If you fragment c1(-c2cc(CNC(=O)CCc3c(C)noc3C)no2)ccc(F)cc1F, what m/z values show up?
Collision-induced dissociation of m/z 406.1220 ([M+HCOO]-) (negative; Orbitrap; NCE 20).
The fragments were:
44.9976 83
180.0256 100
360.1153 15 C18H16F2N3O3-
